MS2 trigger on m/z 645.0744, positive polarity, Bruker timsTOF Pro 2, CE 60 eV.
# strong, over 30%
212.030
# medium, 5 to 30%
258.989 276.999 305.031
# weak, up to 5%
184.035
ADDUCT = [2M+H]+
NEUTRAL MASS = 322.0334
FORMULA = C15H14O4S2
SMILES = c1(C(=O)O)ccccc1Sc1ccc(S(=O)(=O)CC)cc1
